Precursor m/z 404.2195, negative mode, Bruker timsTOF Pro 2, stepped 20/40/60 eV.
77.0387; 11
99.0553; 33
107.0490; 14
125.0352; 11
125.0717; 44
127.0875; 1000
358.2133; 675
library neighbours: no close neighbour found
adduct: [M+HCOO]-
formula: C20H29N3O3
smiles: C(=O)(NC)C1CCCN1C(=O)NC1CC(OCc2ccccc2)C1(C)C
